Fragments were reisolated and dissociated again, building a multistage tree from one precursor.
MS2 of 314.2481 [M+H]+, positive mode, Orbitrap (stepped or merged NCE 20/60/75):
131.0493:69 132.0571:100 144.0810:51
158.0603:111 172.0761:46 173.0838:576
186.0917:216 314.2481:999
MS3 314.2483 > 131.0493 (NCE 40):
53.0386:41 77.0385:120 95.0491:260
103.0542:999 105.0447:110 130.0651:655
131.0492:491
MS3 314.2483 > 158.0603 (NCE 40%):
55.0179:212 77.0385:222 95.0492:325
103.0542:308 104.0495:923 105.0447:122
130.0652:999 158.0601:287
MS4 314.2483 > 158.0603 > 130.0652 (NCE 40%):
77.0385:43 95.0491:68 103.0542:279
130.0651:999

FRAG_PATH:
C21H32NO+ -(C11H24)-> C10H8NO+ -(CO)-> C9H8N+
{"formula": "C21H31NO", "class": "Organoheterocyclic compounds > Quinolines and derivatives > Quinolones and derivatives", "name": "1-Methyl-2-undecylquinolin-4(1H)-one", "smiles": "CCCCCCCCCCCc1cc(=O)c2ccccc2n1C"}
